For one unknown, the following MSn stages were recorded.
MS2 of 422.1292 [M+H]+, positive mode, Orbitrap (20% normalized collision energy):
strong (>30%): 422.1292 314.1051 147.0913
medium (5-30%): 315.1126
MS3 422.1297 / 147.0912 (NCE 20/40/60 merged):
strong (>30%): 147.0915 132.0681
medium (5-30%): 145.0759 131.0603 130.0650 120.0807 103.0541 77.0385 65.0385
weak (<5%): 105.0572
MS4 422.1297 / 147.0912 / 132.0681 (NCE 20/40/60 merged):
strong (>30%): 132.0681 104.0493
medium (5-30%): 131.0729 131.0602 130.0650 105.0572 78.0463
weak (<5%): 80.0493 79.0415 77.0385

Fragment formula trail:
C20H25ClN3O3S+, minus C11H14ClNO3S gives C9H11N2+, minus CH3 gives C8H8N2+
FORMULA	C20H24ClN3O3S
SMILES	CCCS(=O)(=O)N1CCCc2cc(NC(=O)NCc3ccc(Cl)cc3)ccc21
